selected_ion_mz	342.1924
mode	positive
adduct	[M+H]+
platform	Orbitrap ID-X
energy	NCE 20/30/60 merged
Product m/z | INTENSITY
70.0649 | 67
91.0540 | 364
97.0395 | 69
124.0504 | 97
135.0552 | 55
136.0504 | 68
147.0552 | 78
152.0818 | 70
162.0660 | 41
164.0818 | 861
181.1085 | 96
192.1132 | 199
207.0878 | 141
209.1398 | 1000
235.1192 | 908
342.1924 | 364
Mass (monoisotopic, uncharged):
341.1852
What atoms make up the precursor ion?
C18H24N5O2+
Which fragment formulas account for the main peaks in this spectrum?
235.1192 C11H15N4O2+; 209.1398 C10H17N4O+; 164.0818 C8H10N3O+
Assign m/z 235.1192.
C11H15N4O2+
Neutral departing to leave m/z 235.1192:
C7H9N
Which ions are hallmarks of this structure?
91.0540 = benzyl/tropylium
Formula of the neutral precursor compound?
C18H23N5O2
Hydrogen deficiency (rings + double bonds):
10
Does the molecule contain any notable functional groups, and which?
aniline nitrogen, urea, benzene ring, pyrrolidine
What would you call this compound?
1-BENZYL-3-[1-(3-ETHOXYPYRAZIN-2-YL)PYRROLIDIN-3-YL]UREA
What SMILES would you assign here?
c1(OCC)nccnc1N1CCC(NC(=O)NCc2ccccc2)C1
